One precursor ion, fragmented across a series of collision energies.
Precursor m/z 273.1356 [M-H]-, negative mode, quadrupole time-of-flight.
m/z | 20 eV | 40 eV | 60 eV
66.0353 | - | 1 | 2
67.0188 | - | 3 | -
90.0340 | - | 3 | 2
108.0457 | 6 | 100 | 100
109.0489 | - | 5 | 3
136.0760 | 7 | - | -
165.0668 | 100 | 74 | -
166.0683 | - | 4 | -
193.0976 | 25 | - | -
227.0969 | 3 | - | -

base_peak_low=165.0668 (C8H9N2O2-); base_peak_high=108.0457 (C6H6NO-)
fragments	193.0976 C10H13N2O2-; 165.0668 C8H9N2O2-; 108.0457 C6H6NO-
formula	C14H18N4O2
smiles	N(C)(Cc1c[nH]cn1)C(=O)c1ccc(C)nc1OCC
name	2-ethoxy-N-[(1H-imidazol-4-yl)methyl]-N,6-dimethylpyridine-3-carboxamide
